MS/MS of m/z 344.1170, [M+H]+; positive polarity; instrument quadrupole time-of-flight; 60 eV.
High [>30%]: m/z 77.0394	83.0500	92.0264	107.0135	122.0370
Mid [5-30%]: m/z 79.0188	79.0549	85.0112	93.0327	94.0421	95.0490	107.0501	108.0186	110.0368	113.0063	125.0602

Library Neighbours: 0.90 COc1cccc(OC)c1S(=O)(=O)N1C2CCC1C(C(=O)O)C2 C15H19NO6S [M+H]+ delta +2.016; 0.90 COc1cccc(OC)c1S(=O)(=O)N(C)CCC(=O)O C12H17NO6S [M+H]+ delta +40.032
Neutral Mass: 343.1090
Candidate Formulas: C15H21NO6S (+2.2 ppm), C13H16ClF2N7 (-7.7 ppm), C10H15FN9O2P (+7.8 ppm); 68 CHNOPSFCl formulas within 10 ppm
Formula: C15H21NO6S
Fragments: 125.0602 C7H9O2+, 122.0370 C7H6O2+, 110.0368 C6H6O2+, 107.0501 C7H7O+, 94.0421 C6H6O+, 92.0264 C6H4O+, 83.0500 C5H7O+, 77.0394 C6H5+
Diagnostic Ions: 77.0394 = phenyl
Groups: methoxy, sulfonamide, benzene ring, morpholine
Smiles: COc1cccc(OC)c1S(=O)(=O)N1CCOCC12CCOC2
